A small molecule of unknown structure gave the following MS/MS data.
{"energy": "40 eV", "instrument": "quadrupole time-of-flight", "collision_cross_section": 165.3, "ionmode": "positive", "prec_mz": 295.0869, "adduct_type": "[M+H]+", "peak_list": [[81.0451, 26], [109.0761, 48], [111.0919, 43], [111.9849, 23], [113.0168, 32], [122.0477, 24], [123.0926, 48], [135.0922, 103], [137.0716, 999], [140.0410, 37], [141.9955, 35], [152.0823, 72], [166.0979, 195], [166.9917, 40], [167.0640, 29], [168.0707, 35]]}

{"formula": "C12H14N4O3S", "rdbe": "8", "groups": "carboxylic acid; amide; pyrazole; thiazole", "smiles": "CCc1cc(C(=O)NCc2nc(C(=O)O)cs2)n(C)n1"}
